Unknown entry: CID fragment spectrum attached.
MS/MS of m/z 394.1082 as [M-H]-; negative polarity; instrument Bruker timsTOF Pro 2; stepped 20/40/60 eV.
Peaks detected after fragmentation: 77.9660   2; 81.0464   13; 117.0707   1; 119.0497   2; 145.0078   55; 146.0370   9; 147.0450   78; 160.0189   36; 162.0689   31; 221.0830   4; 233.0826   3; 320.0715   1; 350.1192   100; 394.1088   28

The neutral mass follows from [M-H]- as 394.1082 + 1.0073 = 395.1155 Da.
Formula: C17H21N3O6S, +0.9 ppm, RDBE 9 (one of 149 candidates at 10 ppm).
Key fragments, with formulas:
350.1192 C16H20N3O4S-, loss of carbon dioxide (CO2)
160.0189 C4H6N3O2S-, loss of C13H14O4
147.0450 C9H7O2-, loss of C8H13N3O4S
145.0078 C4H5N2O2S-, loss of C13H15NO4
81.0464 C4H5N2-, loss of C13H15NO6S
Substructure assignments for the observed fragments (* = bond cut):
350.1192 *CC1c2cc(OC)c(OC)cc2CCN1S(=O)(=O)c1ccnn1C
160.0189 *N(*)S(=O)(=O)c1ccnn1C
147.0450 *Cc1cc(OC)c(OC)cc1*
145.0078 *S(=O)(=O)c1ccnn1C
Best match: COc1cc2c(cc1OC)C(CC(=O)O)N(S(=O)(=O)c1ccnn1C)CC2 [C17H21N3O6S]
